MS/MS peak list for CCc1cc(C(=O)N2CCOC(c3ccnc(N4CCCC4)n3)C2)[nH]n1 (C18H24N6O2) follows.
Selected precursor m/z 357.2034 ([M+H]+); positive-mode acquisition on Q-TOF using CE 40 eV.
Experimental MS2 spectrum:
mz[122.0720] = 41 "C6H8N3+"; mz[123.0558] = 100 "C6H7N2O+"; mz[164.1191] = 18 "C9H14N3+"; mz[166.0981] = 70 "C8H12N3O+"; mz[192.1141] = 31 "C10H14N3O+"; mz[235.1558] = 28 "C12H19N4O+"; mz[286.1664] = 12; mz[357.2032] = 5 "C18H25N6O2+"
